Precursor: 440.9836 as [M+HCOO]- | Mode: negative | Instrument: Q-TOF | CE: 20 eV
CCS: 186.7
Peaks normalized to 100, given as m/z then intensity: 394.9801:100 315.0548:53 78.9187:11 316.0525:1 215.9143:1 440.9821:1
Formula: C12H12BrF3N4OS
Name: 1-[(5-bromothiophen-2-yl)methyl]-3-{[1-methyl-4-(trifluoromethyl)-1H-pyrazol-5-yl]methyl}urea
Smiles: Cn1ncc(C(F)(F)F)c1CNC(=O)NCc1ccc(Br)s1
